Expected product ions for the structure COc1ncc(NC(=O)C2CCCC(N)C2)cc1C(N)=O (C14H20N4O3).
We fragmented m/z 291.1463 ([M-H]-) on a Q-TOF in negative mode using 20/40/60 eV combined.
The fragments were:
135.020 390 C6H3N2O2-
151.040 75
178.026 967 C7H4N3O3-
276.123 244 C13H16N4O3-
291.146 999 C14H19N4O3-
Ion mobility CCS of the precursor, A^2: 176.5
